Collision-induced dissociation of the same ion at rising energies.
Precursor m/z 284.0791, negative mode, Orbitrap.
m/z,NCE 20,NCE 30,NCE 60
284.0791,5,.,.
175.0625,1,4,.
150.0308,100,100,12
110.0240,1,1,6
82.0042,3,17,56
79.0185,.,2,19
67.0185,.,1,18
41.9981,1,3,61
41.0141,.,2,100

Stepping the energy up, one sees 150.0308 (C6H4N3O2-) lose its lead to 41.0141 (CHN2-).
- Ionized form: [M-H]-
- What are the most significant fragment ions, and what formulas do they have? 150.0308 C6H4N3O2-; 82.0042 C2N3O-; 67.0185 C4H3O-; 41.9981 CNO-; 41.0141 CHN2-
- Identify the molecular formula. C13H11N5O3
- What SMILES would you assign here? N(C(=O)NCc1ccccn1)c1nnc(-c2ccco2)o1
